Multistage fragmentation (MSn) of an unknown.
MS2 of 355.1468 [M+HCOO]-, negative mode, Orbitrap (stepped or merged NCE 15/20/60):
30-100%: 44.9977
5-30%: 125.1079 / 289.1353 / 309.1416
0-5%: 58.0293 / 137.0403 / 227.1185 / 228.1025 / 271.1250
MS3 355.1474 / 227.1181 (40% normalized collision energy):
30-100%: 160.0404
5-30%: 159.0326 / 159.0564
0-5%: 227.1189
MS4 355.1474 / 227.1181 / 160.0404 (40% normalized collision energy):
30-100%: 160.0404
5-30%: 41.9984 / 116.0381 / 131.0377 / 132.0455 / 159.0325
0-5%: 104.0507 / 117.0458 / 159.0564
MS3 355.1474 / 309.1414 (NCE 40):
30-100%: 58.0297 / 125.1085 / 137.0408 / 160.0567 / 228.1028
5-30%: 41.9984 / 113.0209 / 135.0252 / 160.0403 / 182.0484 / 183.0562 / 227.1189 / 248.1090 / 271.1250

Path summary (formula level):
C17H21F2N2O4-, minus C3H6F2O3 gives C14H15N2O-
C17H21F2N2O4-, minus CH2O2 gives C16H19F2N2O2-
Question: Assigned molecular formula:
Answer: C16H20F2N2O2
Question: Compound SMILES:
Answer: CC(=O)NC(CC(=O)NC1CCCC1)c1c(F)cccc1F
